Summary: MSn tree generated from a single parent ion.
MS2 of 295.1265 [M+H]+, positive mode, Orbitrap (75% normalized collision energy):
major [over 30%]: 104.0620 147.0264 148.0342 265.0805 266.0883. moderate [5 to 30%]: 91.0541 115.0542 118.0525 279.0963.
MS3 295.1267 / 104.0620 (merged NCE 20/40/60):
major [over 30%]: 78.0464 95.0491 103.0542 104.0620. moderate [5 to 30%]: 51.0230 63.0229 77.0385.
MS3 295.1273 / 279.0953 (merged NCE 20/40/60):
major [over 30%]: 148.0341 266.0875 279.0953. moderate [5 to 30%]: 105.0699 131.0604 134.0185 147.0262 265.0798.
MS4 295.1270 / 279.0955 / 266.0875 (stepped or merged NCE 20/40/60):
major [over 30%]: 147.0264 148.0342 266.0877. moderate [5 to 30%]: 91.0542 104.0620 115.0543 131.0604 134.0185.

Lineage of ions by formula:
C18H19N2S+, minus C10H11N2S gives C8H8+
C18H19N2S+, minus CH4 gives C17H15N2S+, minus CH gives C16H14N2S+
FORMULA: C18H18N2S
CLASS: Thiazoles
SMILES: CCCc1cc(-c2nc(-c3ccc(C)cc3)cs2)ccn1
NAME: Fatostatin
